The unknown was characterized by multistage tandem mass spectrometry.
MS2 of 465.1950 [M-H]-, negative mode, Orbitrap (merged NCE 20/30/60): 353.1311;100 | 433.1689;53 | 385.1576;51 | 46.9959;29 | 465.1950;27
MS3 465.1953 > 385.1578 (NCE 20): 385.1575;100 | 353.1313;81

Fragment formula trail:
C25H29N4O3S- -(C4H4N2)-> C21H25N2O3S-
FORMULA	C25H30N4O3S
CLASS	Amino acids, peptides, and analogues
SMILES	COC(=O)C(CCSC)NC(=O)c1ccc(CNCc2cnc[nH]2)cc1-c1ccccc1C
